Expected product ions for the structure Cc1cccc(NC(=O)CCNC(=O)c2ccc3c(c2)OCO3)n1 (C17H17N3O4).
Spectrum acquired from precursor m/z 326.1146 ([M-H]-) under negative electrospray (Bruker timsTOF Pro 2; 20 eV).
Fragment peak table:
107.0616:374[C6H7N2-] 161.0720:999[C9H9N2O-] 164.0353:903[C8H6NO3-] 326.1155:410[C17H16N3O4-]
